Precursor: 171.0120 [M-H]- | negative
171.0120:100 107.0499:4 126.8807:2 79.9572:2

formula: C7H8O3S
rdbe: 4
class: Benzenesulfonic acids and derivatives
smiles: Cc1ccc(S(=O)(=O)O)cc1
name: P-toluenesulfonic acid
instrument: Orbitrap ID-X
collision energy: NCE 20%
